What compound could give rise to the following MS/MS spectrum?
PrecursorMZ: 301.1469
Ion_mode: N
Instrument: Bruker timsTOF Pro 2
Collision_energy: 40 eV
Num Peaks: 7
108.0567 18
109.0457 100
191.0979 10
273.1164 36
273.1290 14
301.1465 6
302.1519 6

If [M-H]- is correct, the neutral compound is 301.1469 + 1.0073 = 302.1542 Da.
Of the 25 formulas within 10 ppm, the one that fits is C16H19FN4O (-0.4 ppm, RDBE 9).
Top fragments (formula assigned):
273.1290 C15H16FN3O-, loss of CH2N
273.1164 C14H14FN4O-, loss of ethylene (C2H4)
109.0457 C7H6F-, loss of C9H12N4O
108.0567 C5H6N3-, loss of C11H12FNO
Product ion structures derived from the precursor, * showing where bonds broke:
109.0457 *c1ccc(F)cc1C
Assigned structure C(=O)(NCc1nnc(C2CCC2)n1C)c1ccc(F)cc1C; molecular formula C16H19FN4O.
